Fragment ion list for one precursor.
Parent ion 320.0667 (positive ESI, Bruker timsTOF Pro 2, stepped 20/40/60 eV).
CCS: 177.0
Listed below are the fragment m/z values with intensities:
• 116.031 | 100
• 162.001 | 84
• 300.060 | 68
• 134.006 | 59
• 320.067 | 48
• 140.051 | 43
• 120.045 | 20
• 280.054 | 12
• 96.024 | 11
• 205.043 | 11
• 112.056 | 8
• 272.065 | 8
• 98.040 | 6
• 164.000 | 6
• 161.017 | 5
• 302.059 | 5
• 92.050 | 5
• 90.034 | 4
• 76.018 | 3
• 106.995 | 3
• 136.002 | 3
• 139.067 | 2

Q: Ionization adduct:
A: [M+H]+
Q: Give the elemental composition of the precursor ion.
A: C15H12F2N3OS+
Q: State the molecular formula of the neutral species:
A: C15H11F2N3OS
Q: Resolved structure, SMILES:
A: CC(NC(=O)c1ccc2ncsc2c1)c1c(F)cncc1F
